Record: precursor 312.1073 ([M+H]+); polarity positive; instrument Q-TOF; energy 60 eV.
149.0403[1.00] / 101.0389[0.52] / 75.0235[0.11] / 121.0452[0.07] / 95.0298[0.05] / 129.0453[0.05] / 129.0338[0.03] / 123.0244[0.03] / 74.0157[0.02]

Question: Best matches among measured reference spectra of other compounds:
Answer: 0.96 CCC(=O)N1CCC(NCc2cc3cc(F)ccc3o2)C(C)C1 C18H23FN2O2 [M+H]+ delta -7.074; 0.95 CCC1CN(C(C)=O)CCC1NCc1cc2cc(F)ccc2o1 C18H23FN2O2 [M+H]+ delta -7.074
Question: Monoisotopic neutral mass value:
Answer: 311.0991
Question: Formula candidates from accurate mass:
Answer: C15H18FNO3S (+2.8 ppm), C11H17F3N3O2P (-3.3 ppm), C12H23Cl2N3S (+3.4 ppm), C12H14FN5O4 (-9.5 ppm); 42 CHNOPSFCl formulas within 10 ppm
Question: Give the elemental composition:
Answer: C15H18FNO3S
Question: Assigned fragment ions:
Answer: 149.0403 C9H6FO+, 129.0338 C9H5O+, 121.0452 C8H6F+, 101.0389 C8H5+
Question: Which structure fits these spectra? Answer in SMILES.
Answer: CC1(C)CN(Cc2cc3cc(F)ccc3o2)CCS1(=O)=O
